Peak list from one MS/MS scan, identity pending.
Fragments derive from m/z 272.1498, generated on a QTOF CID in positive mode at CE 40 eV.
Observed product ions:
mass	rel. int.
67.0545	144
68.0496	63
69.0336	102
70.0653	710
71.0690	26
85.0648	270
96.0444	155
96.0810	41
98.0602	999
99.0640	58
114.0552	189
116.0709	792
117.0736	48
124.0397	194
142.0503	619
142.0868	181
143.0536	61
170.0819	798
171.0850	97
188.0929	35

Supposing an [M+H]+ ion, M works out to 272.1498 - 1.0073 = 271.1425 Da.
Filtering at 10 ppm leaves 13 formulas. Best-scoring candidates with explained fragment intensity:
C13H21NO5 +2.0 ppm, 95%
C11H18FN5O2 -7.1 ppm, 69%
C12H22N3O2P -9.0 ppm, 69%
Going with C13H21NO5 here - most fragments fit it, +2.0 ppm off, RDBE 4.
Peak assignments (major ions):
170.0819 C8H12NO3+, loss of C5H10O2
142.0868 C7H12NO2+, loss of C6H10O3
142.0503 C6H8NO3+, loss of C7H14O2
124.0397 C6H6NO2+, loss of C7H16O3
116.0709 C5H10NO2+, loss of C8H12O3
114.0552 C5H8NO2+, loss of C8H14O3
98.0602 C5H8NO+, loss of C8H14O4
85.0648 C5H9O+, loss of C8H13NO4
70.0653 C4H8N+, loss of C9H14O5; pyrrolinium (proline/pyrrolidine immonium)
Here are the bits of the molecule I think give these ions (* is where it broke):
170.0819 *CCC(=O)N1CCC(C(=O)O)C1
142.0868 *OCCC(=O)N1CCC(*)C1
142.0503 *C(=O)N1CCC(C(=O)O)C1
124.0397 *C(=O)C1CCN(C(*)=O)C1
Formula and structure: C13H21NO5; O=C(O)C1CCN(C(=O)CCOCC2CCCO2)C1
